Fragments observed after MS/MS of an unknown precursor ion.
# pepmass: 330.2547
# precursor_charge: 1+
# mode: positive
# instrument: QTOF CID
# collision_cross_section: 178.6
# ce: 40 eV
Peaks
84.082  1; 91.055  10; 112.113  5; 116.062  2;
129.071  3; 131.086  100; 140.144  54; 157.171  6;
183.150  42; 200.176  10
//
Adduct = [M+H]+
Formula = C20H31N3O
Smiles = c1ccc2c(c1)C(NC(=O)NCCC1CCN(CC)CC1)CCC2
